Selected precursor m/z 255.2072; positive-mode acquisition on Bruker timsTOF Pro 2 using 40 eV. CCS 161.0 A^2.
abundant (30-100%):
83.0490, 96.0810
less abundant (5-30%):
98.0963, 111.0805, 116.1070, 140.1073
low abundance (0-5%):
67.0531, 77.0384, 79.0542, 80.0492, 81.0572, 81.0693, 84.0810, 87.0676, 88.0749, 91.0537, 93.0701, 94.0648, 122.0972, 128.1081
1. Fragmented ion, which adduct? [M+H]+
2. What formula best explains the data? C14H26N2O2
3. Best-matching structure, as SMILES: C(NC1CC2OCCCC12)C(C)(C)C(=O)NCC
